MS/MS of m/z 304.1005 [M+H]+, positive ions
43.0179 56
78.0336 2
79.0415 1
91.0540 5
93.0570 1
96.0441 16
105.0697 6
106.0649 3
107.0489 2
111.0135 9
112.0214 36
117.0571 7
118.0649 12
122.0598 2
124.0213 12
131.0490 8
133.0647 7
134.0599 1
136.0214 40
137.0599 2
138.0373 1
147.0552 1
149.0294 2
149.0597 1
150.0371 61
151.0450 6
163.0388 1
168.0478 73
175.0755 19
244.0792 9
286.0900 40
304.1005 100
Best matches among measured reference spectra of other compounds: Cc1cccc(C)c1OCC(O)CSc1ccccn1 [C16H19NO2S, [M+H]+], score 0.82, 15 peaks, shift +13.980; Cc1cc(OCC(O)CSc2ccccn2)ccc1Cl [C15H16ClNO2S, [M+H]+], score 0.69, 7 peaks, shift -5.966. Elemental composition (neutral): C16H17NO3S. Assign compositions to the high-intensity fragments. 286.0900 C16H16NO2S+, 168.0478 C8H10NOS+, 150.0371 C8H8NS+, 136.0214 C7H6NS+, 43.0179 C2H3O+. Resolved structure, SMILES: CC(=O)c1ccc(OCC(O)CSc2ccccn2)cc1. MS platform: Orbitrap ID-X. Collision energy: stepped or merged NCE 20/30/60.
